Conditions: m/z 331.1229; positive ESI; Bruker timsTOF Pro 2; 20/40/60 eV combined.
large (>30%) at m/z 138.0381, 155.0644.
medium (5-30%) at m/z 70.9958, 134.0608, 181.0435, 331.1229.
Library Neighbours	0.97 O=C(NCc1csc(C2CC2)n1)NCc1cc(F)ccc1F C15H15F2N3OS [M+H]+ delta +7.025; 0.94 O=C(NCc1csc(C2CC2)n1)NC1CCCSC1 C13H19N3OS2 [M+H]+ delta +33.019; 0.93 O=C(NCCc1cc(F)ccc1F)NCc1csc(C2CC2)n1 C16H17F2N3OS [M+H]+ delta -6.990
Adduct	[M+H]+
Formula	C16H18N4O2S
Name	3-[({[(2-cyclopropyl-1,3-thiazol-4-yl)methyl]carbamoyl}amino)methyl]benzamide
Smiles	NC(=O)c1cccc(CNC(=O)NCc2csc(C3CC3)n2)c1
